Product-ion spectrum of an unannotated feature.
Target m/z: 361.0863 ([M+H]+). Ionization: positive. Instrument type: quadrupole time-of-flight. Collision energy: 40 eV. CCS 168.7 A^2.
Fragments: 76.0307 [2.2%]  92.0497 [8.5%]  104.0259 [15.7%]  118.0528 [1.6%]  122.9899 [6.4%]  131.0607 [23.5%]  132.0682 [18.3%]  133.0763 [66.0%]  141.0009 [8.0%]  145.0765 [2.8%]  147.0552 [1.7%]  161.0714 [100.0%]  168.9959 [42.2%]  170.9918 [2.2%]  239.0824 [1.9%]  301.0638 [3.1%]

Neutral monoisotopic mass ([M+H]+): 361.0863 - 1.0073 = 360.0790 Da
Mass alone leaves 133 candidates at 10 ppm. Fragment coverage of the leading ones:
C14H17FN2O6S -0.3 ppm, 98%
C10H16N8O3S2 +1.0 ppm, 99%
C13H15F2N4O4P -2.4 ppm, 98%
C17H16N2O5S +2.9 ppm, 99%
C17H16N2O5S and C10H16N8O3S2 tie on the fragments. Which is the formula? C17H16N2O5S (+2.9 ppm, RDBE 11).
Assign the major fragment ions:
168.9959 C7H5O3S+, loss of C10H12N2O2
161.0714 C9H9N2O+, loss of C8H8O4S
133.0763 C8H9N2+, loss of C9H8O5S
132.0682 C8H8N2+, loss of C9H9O5S
131.0607 C8H7N2+, loss of C9H10O5S
104.0259 C7H4O+, loss of C10H13N2O4S
92.0497 C6H6N+, loss of C11H11NO5S
Which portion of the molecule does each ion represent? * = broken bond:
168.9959 *C(=O)c1cccc(S(*)(=O)=O)c1
161.0714 *N1CC(=O)N(C)c2ccccc21
104.0259 *C(=O)c1cccc(*)c1
Structure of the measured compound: methyl 3-[(4-methyl-3-oxo-1,2,3,4-tetrahydroquinoxalin-1-yl)sulfonyl]benzoate, C17H16N2O5S, COC(=O)c1cccc(S(=O)(=O)N2CC(=O)N(C)c3ccccc32)c1.
